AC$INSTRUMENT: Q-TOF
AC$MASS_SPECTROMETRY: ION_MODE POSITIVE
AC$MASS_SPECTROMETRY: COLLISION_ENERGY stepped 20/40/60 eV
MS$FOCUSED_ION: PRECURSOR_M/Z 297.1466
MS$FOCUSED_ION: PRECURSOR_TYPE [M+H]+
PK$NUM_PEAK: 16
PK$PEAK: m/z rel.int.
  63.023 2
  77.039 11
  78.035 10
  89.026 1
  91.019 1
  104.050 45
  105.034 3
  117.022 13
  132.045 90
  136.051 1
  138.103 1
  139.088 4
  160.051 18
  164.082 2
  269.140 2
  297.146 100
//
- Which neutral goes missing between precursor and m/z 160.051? C7H11N3
- Which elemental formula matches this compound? C15H16N6O
- What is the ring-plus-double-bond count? 11
- Candidate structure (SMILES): c1c(C(=O)Nc2cc(C3CC3)nn2C)ccc2c1nnn2C
